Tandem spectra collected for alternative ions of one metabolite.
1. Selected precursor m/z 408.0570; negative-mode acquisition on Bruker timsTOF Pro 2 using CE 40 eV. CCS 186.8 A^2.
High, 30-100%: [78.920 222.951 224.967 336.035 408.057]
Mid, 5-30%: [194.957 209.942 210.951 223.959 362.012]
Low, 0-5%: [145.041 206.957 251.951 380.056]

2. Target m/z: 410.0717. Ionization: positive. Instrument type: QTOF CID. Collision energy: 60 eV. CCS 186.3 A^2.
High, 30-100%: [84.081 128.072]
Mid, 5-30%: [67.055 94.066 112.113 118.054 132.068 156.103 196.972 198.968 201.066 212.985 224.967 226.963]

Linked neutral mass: 409.0643 from 408.0570 as [M-H]-, 409.0644 from 410.0717 as [M+H]+
Formula	C17H20BrN3O4
Fragments	from the [M-H]- precursor, 336.035 C14H15BrN3O2-, 224.967 C8H6BrN2O-, 222.951 C8H4BrN2O-, 210.951 C7H4BrN2O-, 78.920 Br-
Smiles	CCOC(=O)N1CCCC(C(=O)N2CC(=O)Nc3cc(Br)ccc32)C1
